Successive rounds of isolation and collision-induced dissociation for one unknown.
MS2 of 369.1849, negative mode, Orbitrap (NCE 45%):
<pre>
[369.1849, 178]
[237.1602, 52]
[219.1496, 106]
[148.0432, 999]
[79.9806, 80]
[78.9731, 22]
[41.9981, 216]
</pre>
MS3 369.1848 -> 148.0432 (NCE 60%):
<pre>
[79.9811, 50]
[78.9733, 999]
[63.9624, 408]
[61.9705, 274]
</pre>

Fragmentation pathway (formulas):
C18H29N2O4S- -(C13H19NO2)-> C5H10NO2S-
{"adduct": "[M-H]-", "formula": "C18H30N2O4S", "smiles": "O=C(NC1CCC(C(=O)NS(=O)(=O)CC2CCC2)CC1)C1CCCC1"}
